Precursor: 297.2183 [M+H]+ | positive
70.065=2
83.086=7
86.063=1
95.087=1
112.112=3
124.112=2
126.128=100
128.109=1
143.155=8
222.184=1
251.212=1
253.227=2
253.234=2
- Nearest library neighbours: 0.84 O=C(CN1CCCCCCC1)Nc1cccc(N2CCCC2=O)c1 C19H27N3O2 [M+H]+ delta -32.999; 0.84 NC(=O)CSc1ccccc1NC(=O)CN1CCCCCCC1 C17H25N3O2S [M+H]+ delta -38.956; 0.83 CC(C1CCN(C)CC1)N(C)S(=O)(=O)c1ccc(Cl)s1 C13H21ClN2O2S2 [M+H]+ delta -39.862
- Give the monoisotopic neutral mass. 296.2100
- Which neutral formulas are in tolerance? C16H28N2O3 (+3.5 ppm), C14H30F2N2S (+4.2 ppm), C9H25FN8O2 (+8.7 ppm); 11 CHNOPSFCl formulas within 10 ppm
- MolecularFormula: C16H28N2O3
- Any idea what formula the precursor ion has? C16H29N2O3+
- Functional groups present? carboxylic acid, amide, tertiary amine, piperidine
- Canonical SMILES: CC(NC(=O)C(C(=O)O)C1CCCC1)C1CCN(C)CC1
- What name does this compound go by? 2-cyclopentyl-2-{[1-(1-methylpiperidin-4-yl)ethyl]carbamoyl}acetic acid
- Which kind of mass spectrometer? Bruker timsTOF Pro 2
- Energy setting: 40 eV
